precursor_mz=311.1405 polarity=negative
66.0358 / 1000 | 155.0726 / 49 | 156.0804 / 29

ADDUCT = [M-H]-
FORMULA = C18H20N2O3
SMILES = CC(NC(=O)c1ccc(Cn2cccc2)cc1)(C(=O)O)C1CC1
NAME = 2-cyclopropyl-2-({4-[(1H-pyrrol-1-yl)methyl]phenyl}formamido)propanoic acid
INSTRUMENT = Bruker timsTOF Pro 2
COLLISION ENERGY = 60 eV
CCS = 186.2
